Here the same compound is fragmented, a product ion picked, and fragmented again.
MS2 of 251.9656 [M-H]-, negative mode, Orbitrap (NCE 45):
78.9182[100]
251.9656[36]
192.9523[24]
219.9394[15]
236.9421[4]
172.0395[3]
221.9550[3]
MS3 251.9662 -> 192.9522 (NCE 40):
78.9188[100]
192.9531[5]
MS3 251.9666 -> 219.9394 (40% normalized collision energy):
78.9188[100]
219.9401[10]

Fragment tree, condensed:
C10H7BrNO2- -(C2H3O2)-> C8H4BrN-
C10H7BrNO2- -(CH4O)-> C9H3BrNO-
{"formula": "C10H8BrNO2", "class": "Organoheterocyclic compounds / Indoles and derivatives", "np_class": "Alkaloids / Tryptophan alkaloids", "smiles": "COC(=O)c1c[nH]c2cc(Br)ccc12", "name": "Methyl 6-bromo-1H-indole-3-carboxylate"}
